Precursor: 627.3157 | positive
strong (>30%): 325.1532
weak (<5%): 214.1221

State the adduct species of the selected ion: [2M+Na]+. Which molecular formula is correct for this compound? C17H22N2O3. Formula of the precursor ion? C34H44N4NaO6+. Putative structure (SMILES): COc1ccc(C(=O)N2CC(C)C(C(N)=O)C2)cc1C1CC1. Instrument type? Bruker timsTOF Pro 2. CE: 60 eV. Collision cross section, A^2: 254.5.
